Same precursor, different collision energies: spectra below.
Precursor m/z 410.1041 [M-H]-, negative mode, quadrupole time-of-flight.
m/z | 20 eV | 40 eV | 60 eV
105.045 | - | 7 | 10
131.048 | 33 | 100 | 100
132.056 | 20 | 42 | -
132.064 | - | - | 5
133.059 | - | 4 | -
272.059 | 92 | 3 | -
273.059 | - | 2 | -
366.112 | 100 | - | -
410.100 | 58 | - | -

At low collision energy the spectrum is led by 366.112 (C19H17ClN5O-); at high energy, 131.048 (C9H7O-) takes over.
Question: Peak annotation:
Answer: 366.112 C19H17ClN5O-, 272.059 C14H11ClN3O-, 132.056 C7H6N3-, 131.048 C9H7O-
Question: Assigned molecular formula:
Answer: C20H18ClN5O3
Question: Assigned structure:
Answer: O=C(O)c1n[nH]c2ccc(NCc3ccc(OCCn4ccnc4)c(Cl)c3)cc12
